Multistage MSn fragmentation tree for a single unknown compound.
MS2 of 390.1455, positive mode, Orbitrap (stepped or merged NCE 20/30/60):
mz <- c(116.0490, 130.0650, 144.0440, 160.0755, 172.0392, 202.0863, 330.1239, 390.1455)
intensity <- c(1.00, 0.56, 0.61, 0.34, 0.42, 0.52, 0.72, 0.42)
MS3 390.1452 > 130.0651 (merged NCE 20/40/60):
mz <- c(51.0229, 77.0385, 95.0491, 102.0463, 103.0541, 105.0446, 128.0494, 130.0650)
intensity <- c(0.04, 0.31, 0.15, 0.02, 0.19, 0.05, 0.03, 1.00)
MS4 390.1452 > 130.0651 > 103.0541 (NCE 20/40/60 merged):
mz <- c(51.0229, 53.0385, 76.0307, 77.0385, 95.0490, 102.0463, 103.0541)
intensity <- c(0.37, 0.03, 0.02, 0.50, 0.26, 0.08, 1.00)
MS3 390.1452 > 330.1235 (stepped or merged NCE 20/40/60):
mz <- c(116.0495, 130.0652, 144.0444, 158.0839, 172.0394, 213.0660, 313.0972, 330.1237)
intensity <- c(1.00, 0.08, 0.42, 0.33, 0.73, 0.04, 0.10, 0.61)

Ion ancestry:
C22H20N3O4+ -(C13H12N2O4)-> C9H8N+ -(CHN)-> C8H7+
C22H20N3O4+ -(C2H4O2)-> C20H16N3O2+
1. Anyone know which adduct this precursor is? [M+H]+
2. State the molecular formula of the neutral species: C22H19N3O4
3. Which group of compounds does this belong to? Organic acids and derivatives / Carboxylic acids and derivatives
4. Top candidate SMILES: COC(=O)C(Cc1c[nH]c2ccccc12)NC(=O)c1cc(=O)[nH]c2ccccc12
